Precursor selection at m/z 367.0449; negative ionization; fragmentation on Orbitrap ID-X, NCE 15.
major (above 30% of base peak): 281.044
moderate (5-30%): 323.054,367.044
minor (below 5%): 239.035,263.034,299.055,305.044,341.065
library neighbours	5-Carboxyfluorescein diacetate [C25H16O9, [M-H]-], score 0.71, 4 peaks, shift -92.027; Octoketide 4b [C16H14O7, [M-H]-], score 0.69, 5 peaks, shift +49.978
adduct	[M-H]-
formula	C19H12O8
fragments	323.054 C18H11O6-; 299.055 C16H11O6-; 281.044 C16H9O5-; 239.035 C14H7O4-
neutral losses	CO2 (carbon dioxide) to 323.054
class	Anthracenes / Anthracenecarboxylic acids and derivatives
name	Diacerein
smiles	c1ccc(OC(C)=O)c2c1C(=O)c1cc(C(=O)O)cc(OC(C)=O)c1C2=O
